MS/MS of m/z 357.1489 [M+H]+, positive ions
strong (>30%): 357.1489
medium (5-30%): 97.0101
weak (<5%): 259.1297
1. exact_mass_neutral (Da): 356.1419
2. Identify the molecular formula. C17H20N6OS
3. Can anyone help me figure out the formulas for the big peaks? 97.0101 C5H5S+
4. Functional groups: amide, piperidine, thiophene, pyrazole, pyrimidine
5. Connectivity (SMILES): Cn1ncc2c(N3CCCCC3)nc(C(=O)NCc3cccs3)nc21
6. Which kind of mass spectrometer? Orbitrap ID-X
7. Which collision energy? NCE 15%
